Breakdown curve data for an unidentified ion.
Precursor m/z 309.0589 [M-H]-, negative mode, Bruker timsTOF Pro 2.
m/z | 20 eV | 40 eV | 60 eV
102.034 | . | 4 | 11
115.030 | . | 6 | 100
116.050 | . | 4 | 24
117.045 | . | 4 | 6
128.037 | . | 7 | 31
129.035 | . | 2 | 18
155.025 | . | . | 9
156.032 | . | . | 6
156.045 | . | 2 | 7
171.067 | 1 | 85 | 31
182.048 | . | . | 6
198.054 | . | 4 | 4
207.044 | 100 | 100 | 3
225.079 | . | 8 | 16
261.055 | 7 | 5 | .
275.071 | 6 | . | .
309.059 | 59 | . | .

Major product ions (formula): 225.079 C12H9N4O-; 207.044 C9H8ClN4-; 171.067 C9H7N4-
What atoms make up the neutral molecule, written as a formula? C13H15ClN4OS
Q: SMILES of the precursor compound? CSC(C)C(=O)Nc1ccc(-c2n[nH]c(C)n2)c(Cl)c1
